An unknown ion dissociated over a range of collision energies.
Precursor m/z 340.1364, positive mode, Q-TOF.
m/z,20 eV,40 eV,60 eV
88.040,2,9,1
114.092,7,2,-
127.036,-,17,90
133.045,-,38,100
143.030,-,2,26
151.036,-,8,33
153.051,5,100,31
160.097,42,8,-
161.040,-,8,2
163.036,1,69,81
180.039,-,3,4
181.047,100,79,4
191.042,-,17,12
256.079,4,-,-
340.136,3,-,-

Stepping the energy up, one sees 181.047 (C10H7F2O+) lose its lead to 133.045 (C9H6F+).
1. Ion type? [M+H]+
2. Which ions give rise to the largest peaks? 181.047 C10H7F2O+, 163.036 C10H5F2+, 160.097 C7H14NO3+, 153.051 C9H7F2+, 151.036 C9H5F2+, 143.030 C10H4F+, 133.045 C9H6F+, 127.036 C7H5F2+
3. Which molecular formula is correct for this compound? C17H19F2NO4
4. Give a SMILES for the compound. O=C(O)CN(C(=O)C1CC1c1ccc(F)cc1F)C1CCOCC1
5. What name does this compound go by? 2-{1-[2-(2,4-difluorophenyl)cyclopropyl]-N-(oxan-4-yl)formamido}acetic acid
